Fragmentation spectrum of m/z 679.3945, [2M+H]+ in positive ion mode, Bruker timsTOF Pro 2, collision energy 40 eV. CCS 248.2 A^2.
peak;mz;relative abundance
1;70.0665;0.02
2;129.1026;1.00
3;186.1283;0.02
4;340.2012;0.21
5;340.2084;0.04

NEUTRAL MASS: 339.1947
PRECURSOR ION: C40H51N6O4+
FRAGMENTS: 340.2012 C20H26N3O2+; 129.1026 C6H13N2O+
FORMULA: C20H25N3O2
RDBE: 10
GROUPS: amide; urea; benzene ring; pyrrolidine
SMILES: CC(=O)N1CCC(NC(=O)NC(C)Cc2ccc3ccccc3c2)C1
NAME: 3-(1-acetylpyrrolidin-3-yl)-1-[1-(naphthalen-2-yl)propan-2-yl]urea
